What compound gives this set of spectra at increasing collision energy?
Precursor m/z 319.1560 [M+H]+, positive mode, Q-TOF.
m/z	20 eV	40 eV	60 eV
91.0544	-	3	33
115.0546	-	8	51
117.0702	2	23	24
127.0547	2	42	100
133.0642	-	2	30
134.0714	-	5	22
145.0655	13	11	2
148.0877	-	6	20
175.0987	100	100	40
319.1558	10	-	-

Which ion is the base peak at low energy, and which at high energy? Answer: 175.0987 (C9H11N4+) and 127.0547 (C10H7+), respectively.
- Formula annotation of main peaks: 175.0987 C9H11N4+; 145.0655 C10H9O+; 133.0642 C9H9O+; 127.0547 C10H7+; 117.0702 C9H9+; 115.0546 C9H7+; 91.0544 C7H7+
- Empirical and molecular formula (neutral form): C19H18N4O
- Tentative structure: Cn1cnnc1-c1ccccc1NC(=O)C1CC1c1ccccc1
